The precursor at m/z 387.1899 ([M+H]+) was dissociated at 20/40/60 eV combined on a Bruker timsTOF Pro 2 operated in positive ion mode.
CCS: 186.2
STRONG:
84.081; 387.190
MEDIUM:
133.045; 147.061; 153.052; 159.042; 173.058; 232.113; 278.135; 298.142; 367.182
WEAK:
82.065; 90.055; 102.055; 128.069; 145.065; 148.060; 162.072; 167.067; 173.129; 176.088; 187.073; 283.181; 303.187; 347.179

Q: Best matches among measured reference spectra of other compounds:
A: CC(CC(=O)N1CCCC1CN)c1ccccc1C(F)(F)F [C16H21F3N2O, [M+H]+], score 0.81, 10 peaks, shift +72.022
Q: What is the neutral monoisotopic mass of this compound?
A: 386.1817
Q: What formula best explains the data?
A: C19H25F3N2O3
Q: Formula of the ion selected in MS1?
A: C19H26F3N2O3+
Q: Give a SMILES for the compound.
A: FC(F)(F)c1ccccc1C(C)CC(=O)N1CCC(N(C)CC(=O)O)CC1
